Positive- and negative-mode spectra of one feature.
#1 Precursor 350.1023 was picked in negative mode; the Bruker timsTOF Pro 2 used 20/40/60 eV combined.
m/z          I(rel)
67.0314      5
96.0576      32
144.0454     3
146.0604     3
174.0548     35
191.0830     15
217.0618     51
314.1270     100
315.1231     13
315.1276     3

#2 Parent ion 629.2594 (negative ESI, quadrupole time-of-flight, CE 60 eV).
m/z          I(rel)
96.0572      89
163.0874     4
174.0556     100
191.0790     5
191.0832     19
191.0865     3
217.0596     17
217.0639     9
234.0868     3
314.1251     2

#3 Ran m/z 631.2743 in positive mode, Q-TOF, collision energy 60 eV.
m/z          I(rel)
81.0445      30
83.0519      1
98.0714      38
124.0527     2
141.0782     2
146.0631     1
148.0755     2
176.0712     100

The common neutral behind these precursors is 315.1329 from 350.1023 as [M+Cl]-; 315.1333 from 629.2594 as [2M-H]-; 315.1335 from 631.2743 as [2M+H]+.
1. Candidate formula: C15H17N5O3
2. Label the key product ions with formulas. from the [2M-H]- precursor, 191.0832 C10H11N2O2-, 174.0556 C10H8NO2-, 163.0874 C9H11N2O-, 96.0572 C4H6N3-
3. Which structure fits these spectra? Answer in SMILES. CC(NC(=O)NCc1cc[nH]n1)c1ccc2c(c1)NC(=O)CO2
4. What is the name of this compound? 1-[1-(3-oxo-3,4-dihydro-2H-1,4-benzoxazin-6-yl)ethyl]-3-[(1H-pyrazol-3-yl)methyl]urea
